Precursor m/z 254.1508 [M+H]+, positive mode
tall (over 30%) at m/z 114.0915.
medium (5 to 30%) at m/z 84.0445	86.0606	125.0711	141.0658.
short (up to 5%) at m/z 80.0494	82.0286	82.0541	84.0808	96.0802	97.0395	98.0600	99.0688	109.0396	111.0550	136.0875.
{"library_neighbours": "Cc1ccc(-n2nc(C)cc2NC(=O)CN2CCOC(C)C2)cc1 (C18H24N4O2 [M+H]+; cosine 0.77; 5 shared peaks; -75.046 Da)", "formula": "C12H19N3O3", "fragments": "141.0658 C6H9N2O2+, 125.0711 C6H9N2O+, 114.0915 C6H12NO+, 109.0396 C5H5N2O+, 86.0606 C4H8NO+, 84.0445 C4H6NO+", "name": "1,3-dimethyl-6-[(3-methylmorpholin-4-yl)methyl]-1,2,3,4-tetrahydropyrimidine-2,4-dione", "smiles": "N1(Cc2cc(=O)n(C)c(=O)n2C)CCOCC1C", "instrument": "Bruker timsTOF Pro 2", "collision_energy": "60 eV", "ccs": "160.8"}
